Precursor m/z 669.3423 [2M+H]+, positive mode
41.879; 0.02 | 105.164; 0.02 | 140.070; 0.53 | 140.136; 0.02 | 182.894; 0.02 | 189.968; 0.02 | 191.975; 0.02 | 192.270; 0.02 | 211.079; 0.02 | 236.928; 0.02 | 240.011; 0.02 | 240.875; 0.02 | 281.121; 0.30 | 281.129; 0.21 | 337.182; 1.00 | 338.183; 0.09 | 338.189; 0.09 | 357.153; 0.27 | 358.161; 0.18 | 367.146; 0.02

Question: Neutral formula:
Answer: C21H22N2O2
Question: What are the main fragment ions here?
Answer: 281.129 C17H17N2O2+; 140.070 C7H10NO2+
Question: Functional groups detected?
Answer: amide, lactam, benzene ring
Question: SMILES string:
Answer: O=C1CCCCN1CC(=O)N1CCc2c(-c3ccccc3)cccc21
Question: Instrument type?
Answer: Bruker timsTOF Pro 2
Question: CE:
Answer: stepped 20/40/60 eV
Question: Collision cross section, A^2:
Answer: 253.7
